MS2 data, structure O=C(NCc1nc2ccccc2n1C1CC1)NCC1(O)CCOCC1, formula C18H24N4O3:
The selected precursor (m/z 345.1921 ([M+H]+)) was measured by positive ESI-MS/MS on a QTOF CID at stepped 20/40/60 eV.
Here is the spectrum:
m/z: 345.193; Int: 49.5 = C18H25N4O3+,
m/z: 214.099; Int: 95.4 = C12H12N3O+,
m/z: 188.119; Int: 37.9 = C11H14N3+,
m/z: 171.093; Int: 100.0 = C11H11N2+,
m/z: 169.077; Int: 12.9 = C11H9N2+,
m/z: 156.069; Int: 22.6 = C10H8N2+
CCS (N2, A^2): 187.3
